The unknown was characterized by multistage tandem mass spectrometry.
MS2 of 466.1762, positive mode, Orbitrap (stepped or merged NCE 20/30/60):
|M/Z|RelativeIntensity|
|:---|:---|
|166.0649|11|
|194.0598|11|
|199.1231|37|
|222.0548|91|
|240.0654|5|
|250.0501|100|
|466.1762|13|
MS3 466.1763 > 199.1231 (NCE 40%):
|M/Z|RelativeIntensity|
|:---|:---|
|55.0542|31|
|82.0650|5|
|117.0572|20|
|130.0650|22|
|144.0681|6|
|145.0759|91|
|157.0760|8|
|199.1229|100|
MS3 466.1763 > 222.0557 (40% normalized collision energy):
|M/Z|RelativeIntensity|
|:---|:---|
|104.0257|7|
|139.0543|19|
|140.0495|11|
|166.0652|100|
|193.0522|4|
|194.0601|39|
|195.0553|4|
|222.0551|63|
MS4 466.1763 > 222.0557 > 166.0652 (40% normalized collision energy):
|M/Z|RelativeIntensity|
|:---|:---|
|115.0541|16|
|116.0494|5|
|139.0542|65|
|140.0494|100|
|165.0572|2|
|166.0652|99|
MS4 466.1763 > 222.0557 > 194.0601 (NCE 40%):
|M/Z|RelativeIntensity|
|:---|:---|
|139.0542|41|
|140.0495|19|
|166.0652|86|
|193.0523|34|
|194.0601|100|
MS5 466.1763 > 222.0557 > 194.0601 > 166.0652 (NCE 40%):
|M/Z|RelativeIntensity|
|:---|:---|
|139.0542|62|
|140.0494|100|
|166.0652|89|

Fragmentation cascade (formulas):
C28H24N3O4+ -(C15H9NO4)-> C13H15N2+
C28H24N3O4+ -(C14H16N2O2)-> C14H8NO2+ -(C2O2)-> C12H8N+
C28H24N3O4+ -(C14H16N2O2)-> C14H8NO2+ -(CO)-> C13H8NO+ -(CO)-> C12H8N+
{"adduct": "[M+H]+", "formula": "C28H23N3O4", "smiles": "O=C1Nc2ccccc2C1C1CCN(C(=O)c2cccc(N3C(=O)c4ccccc4C3=O)c2)CC1"}
